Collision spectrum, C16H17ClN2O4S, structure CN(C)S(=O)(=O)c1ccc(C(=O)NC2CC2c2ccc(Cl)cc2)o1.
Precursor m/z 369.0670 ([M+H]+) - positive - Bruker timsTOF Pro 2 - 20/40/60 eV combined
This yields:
**dominant** 202.017 / 125.016 / 151.032 / 82.066
**intermediate** 110.061 / 116.063 / 115.055 / 138.056 / 262.100 / 369.068 / 231.044 / 219.044
Collision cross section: 193.7
